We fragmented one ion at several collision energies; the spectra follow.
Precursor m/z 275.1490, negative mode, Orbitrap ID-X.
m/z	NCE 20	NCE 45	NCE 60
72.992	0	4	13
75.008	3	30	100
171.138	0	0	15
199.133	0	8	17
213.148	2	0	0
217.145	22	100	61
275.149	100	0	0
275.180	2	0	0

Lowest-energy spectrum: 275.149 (C13H23O6-) on top. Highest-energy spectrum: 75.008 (C2H3O3-) on top.
State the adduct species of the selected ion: [M-H]-
Annotate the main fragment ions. 217.145 C11H21O4-, 199.133 C11H19O3-, 171.138 C10H19O2-, 75.008 C2H3O3-, 72.992 C2HO3-
Neutral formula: C13H24O6
Inferred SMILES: O=C(O)COCCCCCCCCCOCC(=O)O
